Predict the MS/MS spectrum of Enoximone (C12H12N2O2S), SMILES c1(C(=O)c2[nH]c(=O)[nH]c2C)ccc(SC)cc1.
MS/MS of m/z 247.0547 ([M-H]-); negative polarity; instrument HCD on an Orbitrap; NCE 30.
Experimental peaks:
abundant: m/z 232.0300 [C11H8N2O2S-]; 247.0533 [C12H11N2O2S-]
less abundant: m/z 162.0373; 191.0036; 147.0139; 123.0193 [C5H3N2O2-]; 231.0223 [C11H7N2O2S-]; 81.9928
low abundance: m/z 206.0269; 135.9981 [C7H4OS-]; 189.0244; 41.9980 [CNO-]
